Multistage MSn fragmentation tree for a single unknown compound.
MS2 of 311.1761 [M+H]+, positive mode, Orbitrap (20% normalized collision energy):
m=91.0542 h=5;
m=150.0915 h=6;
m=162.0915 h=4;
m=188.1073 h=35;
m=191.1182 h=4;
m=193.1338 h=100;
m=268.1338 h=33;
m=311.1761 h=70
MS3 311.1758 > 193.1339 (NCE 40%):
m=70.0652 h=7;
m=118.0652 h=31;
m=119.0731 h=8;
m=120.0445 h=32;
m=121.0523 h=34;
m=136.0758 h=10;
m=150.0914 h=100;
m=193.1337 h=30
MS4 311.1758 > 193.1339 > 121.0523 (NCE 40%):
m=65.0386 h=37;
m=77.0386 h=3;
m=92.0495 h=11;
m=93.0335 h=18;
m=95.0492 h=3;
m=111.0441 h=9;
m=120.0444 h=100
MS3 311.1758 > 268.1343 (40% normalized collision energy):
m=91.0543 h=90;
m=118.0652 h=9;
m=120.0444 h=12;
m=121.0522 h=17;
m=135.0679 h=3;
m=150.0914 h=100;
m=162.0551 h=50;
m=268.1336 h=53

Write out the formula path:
C19H23N2O2+ -(C8H6O)-> C11H17N2O+ -(C4H10N)-> C7H7NO+
C19H23N2O2+ -(C2H5N)-> C17H18NO2+
Question: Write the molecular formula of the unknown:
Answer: C19H22N2O2
Question: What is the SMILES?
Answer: COc1ccccc1N1CCN(C(=O)Cc2ccccc2)CC1
Question: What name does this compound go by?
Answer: PTGR2-IN-1
